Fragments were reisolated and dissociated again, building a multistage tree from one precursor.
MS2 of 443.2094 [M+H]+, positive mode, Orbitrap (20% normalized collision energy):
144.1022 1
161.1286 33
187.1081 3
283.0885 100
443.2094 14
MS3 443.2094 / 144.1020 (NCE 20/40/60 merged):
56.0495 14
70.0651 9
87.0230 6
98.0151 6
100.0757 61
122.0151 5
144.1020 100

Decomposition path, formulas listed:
C23H28FN4O4+, minus C16H14FN3O2 gives C7H14NO2+
Molecular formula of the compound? C23H27FN4O4
Q: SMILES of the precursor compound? N(CC(O)CN1CCOCC1)C(=O)c1c(C)[nH]c(C=C2C(=O)Nc3ccc(F)cc32)c1C
